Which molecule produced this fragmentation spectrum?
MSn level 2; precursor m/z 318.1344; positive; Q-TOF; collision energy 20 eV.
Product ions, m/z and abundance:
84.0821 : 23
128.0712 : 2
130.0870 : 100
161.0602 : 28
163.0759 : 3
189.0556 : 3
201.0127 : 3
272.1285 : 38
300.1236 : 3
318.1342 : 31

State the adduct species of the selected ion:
[M+H]+
Proposed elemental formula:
C17H19NO5
Predicted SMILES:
COc1ccc2c(CC(=O)N3CCCCC3C(=O)O)coc2c1
